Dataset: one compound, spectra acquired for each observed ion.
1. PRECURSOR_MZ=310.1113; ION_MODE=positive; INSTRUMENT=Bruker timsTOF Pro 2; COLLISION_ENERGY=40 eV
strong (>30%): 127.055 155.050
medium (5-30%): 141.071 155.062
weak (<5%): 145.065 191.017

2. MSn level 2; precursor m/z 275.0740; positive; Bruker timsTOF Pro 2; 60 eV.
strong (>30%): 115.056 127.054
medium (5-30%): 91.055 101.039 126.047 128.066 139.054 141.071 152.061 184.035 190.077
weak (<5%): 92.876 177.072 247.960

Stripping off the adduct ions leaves 292.0775 from 310.1113 as [M+NH4]+; 292.0773 from 275.0740 as [M+H-H2O]+.
{"formula": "C15H16O4S", "fragments": "from the [M+H-H2O]+ precursor, 184.035 C12H8S+; 127.054 C10H7+; 126.047 C10H6+", "smiles": "CCCC(C(=O)O)S(=O)(=O)c1ccc2ccccc2c1"}
